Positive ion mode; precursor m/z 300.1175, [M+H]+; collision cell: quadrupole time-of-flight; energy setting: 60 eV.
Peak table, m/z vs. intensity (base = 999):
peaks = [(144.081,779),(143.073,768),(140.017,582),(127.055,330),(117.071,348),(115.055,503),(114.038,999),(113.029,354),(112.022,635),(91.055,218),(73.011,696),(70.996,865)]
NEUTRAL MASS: 299.1092
PRECURSOR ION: C16H18N3OS+
FRAGMENTS: 144.081 C10H10N+, 143.073 C10H9N+, 140.017 C6H6NOS+, 114.038 C5H8NS+, 112.022 C5H6NS+
FORMULA: C16H17N3OS
RDBE: 10
GROUPS: amide, benzene ring, indole, thiazole
SMILES: Cc1nc(C)c(C(=O)NCCc2c[nH]c3ccccc23)s1
NAME: N-[2-(1H-indol-3-yl)ethyl]-2,4-dimethyl-1,3-thiazole-5-carboxamide
